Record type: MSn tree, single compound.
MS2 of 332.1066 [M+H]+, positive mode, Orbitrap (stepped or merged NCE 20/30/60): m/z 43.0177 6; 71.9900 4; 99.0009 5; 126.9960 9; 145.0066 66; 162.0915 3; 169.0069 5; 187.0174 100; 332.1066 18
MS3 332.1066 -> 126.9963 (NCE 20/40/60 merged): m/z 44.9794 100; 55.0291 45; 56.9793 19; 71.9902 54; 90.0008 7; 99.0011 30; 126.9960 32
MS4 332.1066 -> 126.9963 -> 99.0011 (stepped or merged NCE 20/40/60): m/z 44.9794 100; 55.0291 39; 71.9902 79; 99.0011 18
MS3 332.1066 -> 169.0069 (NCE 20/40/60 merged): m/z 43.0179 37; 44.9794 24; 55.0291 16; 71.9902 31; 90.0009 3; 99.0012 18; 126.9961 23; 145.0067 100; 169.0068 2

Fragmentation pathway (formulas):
C16H18N3O3S+ -(C12H15NO2)-> C4H3N2OS+ -(CO)-> C3H3N2S+
C16H18N3O3S+ -(C10H13NO)-> C6H5N2O2S+
MolecularFormula: C16H17N3O3S. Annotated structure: COc1cccc2c1N(C(=O)c1csc(NC(C)=O)n1)CCC2.
